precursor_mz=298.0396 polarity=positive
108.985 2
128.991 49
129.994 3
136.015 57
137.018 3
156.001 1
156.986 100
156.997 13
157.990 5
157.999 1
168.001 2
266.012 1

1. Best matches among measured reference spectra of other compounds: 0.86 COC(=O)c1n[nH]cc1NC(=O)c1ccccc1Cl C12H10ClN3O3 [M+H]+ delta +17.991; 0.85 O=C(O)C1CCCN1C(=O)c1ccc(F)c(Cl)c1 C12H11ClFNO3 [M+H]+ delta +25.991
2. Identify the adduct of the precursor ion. [M+H]+
3. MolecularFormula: C12H9ClFN3O3
4. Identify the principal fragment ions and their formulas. 156.986 C7H3ClFO+; 136.015 C5H2N3O2+; 128.991 C6H3ClF+
5. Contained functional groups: ester; amide; methoxy; benzene ring; pyrazole; aryl fluoride; aryl chloride
6. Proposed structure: COC(=O)c1[nH]ncc1NC(=O)c1ccc(F)c(Cl)c1
7. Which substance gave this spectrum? methyl 4-(3-chloro-4-fluorobenzamido)-1H-pyrazole-3-carboxylate
8. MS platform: Bruker timsTOF Pro 2
9. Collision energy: 40 eV
10. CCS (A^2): 251.4
